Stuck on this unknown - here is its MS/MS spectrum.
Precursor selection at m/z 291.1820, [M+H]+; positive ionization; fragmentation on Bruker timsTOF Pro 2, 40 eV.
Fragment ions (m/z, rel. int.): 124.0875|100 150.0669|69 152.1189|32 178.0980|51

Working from [M+H]+: M = 291.1820 - 1.0073 = 290.1747 Da.
Searched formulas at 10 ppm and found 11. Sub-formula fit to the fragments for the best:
C8H22N10S -0.8 ppm, 100%
C15H22N4O2 +1.5 ppm, 100%
C13H27N2O3P -4.2 ppm, 100%
C10H23ClN8 +4.5 ppm, 100%
C13H21F3N4 +10.0 ppm, 100%
No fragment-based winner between C15H22N4O2 and C8H22N10S; C15H22N4O2 is assigned (+1.5 ppm, RDBE 7).
Formulas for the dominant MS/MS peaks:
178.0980 C9H12N3O+, loss of C6H11NO
152.1189 C8H14N3+, loss of C7H9NO2
150.0669 C7H8N3O+, loss of C8H15NO
124.0875 C6H10N3+, loss of C9H13NO2
Product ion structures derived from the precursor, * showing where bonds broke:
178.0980 *C(=O)Nc1cc(C2CCC2)nn1C
152.1189 *Nc1cc(C2CCC2)nn1C
The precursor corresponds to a C15H22N4O2 species with structure Cn1nc(C2CCC2)cc1NC(=O)NC1CC2CCC1O2.
